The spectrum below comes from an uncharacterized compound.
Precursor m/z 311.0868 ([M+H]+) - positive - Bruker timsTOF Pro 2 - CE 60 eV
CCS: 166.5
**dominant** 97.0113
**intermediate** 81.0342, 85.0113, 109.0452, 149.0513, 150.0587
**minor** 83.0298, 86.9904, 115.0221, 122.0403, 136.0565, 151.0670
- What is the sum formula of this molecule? C14H15FN2O3S
- Proposed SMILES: Cc1ccc(-c2noc(CC3CCCS3(=O)=O)n2)cc1F
